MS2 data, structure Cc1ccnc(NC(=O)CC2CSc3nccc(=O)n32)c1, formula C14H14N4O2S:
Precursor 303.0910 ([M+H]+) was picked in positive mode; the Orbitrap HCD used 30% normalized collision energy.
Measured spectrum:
m/z:108.0444 rel_int:4; m/z:109.0759 rel_int:29; m/z:135.0552 rel_int:4; m/z:147.0916 rel_int:14; m/z:167.0273 rel_int:29; m/z:175.0865 rel_int:85; m/z:195.0222 rel_int:100; m/z:285.0805 rel_int:2; m/z:303.0904 rel_int:12
